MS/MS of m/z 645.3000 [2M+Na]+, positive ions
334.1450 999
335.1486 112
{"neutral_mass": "311.1555", "formula": "C16H25NO3S", "precursor_ion": "C32H50N2NaO6S2+", "fragments": "334.1450 C16H25NNaO3S+", "smiles": "CCCN(C(=O)C(C)S(C)(=O)=O)C(CC)c1ccccc1", "instrument": "Bruker timsTOF Pro 2", "collision_energy": "stepped 20/40/60 eV", "ccs": "250.4"}
